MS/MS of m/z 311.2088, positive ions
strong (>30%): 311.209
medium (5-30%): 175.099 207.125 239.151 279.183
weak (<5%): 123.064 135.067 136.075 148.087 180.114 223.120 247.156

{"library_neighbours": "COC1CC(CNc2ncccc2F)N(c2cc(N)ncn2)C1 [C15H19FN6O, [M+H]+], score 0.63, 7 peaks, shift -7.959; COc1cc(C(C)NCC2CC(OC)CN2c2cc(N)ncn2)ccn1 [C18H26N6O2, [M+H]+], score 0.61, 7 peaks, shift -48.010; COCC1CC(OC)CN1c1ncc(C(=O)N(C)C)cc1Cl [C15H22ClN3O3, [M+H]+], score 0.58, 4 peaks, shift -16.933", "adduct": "[M+H]+", "neutral_mass": "310.2005", "candidate_formulas": "C13H31N2O4P (-2.0 ppm), C14H31ClN2O3 (-2.6 ppm), C15H26N4O3 (+3.3 ppm), C13H23FN8 (-4.7 ppm), C15H26F4N2 (-5.4 ppm); 14 CHNOPSFCl formulas within 10 ppm", "formula": "C15H26N4O3", "fragments": "279.183 C14H23N4O2+, 239.151 C11H19N4O2+, 207.125 C10H15N4O+", "groups": "alcohol; methoxy; pyrrolidine; pyrimidine", "smiles": "CCC(CO)Nc1cc(N2CC(OC)CC2COC)ncn1", "instrument": "Bruker timsTOF Pro 2", "collision_energy": "20/40/60 eV combined", "ccs": "177.5"}
